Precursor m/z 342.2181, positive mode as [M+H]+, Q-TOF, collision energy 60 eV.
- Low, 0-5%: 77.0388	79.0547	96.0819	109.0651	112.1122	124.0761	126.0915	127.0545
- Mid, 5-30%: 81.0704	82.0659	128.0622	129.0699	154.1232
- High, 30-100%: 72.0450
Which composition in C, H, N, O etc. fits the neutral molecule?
C20H27N3O2
Molecular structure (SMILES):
CN(C)C(=O)CC1CCN(C(=O)NC2C3Cc4ccccc4C32)CC1
